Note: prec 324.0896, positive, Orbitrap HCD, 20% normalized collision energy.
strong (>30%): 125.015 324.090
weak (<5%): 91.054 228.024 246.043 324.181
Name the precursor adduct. [M+H]+
Based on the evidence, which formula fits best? C18H14ClN3O
SMILES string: N#Cc1nc(Cc2ccccc2)oc1NCc1ccccc1Cl
